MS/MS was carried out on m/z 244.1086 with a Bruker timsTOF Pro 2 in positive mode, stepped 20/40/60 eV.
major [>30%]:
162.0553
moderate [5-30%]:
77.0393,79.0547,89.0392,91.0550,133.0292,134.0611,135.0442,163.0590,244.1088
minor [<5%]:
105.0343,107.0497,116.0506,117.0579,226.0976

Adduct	[M+H-CH3OH]+
Formula	C14H17N3O3
Groups	carboxylic acid, methoxy, aniline nitrogen, benzene ring, pyrazole
Smiles	COCc1cc(NCc2c[nH]nc2C)cc(C(=O)O)c1
